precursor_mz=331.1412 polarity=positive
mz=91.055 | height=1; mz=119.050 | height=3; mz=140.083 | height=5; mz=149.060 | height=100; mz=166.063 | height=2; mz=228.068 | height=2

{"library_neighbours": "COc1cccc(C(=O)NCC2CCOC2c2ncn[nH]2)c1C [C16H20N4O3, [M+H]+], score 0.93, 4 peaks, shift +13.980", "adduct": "[M+H]+", "formula": "C16H18N4O4", "precursor_ion": "C16H19N4O4+", "fragments": "149.060 C9H9O2+, 140.083 C6H10N3O+", "smiles": "C1(c2noc(CNC(=O)NC(C)c3ccc4c(c3)OCO4)n2)CC1", "instrument": "Bruker timsTOF Pro 2", "collision_energy": "20 eV", "ccs": "240.1"}
